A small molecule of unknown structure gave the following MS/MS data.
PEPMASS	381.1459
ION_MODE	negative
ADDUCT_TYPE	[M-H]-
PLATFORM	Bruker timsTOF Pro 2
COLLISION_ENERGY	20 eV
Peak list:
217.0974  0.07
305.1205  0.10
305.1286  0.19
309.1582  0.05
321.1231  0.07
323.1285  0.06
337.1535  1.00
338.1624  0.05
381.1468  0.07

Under [M-H]-, neutral M equals 381.1459 + 1.0073 = 382.1532 Da.
Q: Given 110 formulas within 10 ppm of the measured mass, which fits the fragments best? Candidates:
C21H22N2O5 +0.8 ppm, 97%
C14H22N8O3S -1.0 ppm, 97%
C11H20F2N8O5 +1.8 ppm, 97%
C18H23FN2O6 -2.2 ppm, 97%
C13H26N4O7S +2.5 ppm, 97%
Result: C21H22N2O5 (+0.8 ppm, RDBE 12). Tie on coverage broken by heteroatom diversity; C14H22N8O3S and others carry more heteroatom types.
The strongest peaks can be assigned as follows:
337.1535 C20H21N2O3-, loss of carbon dioxide (CO2)
321.1231 C19H17N2O3-, loss of acetic acid (C2H4O2)
309.1582 C19H21N2O2-, loss of C2O3
305.1286 C19H17N2O2-, loss of C2H4O3
217.0974 C12H13N2O2-, loss of C9H8O3
Which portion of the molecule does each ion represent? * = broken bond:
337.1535 *Cc1cccc(C(=O)Nc2cc(C(=O)N3CCCC3)ccc2OC)c1
321.1231 *c1cccc(C(=O)Nc2cc(C(=O)N3CCCC3)ccc2OC)c1
309.1582 *Cc1cccc(C(=O)Nc2cc(C(=O)N3CCCC3)ccc2*)c1
305.1286 *Cc1cccc(C(=O)Nc2cc(C(=O)N3CCCC3)ccc2*)c1
Formula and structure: C21H22N2O5; COc1ccc(C(=O)N2CCCC2)cc1NC(=O)c1cccc(CC(=O)O)c1
Alternative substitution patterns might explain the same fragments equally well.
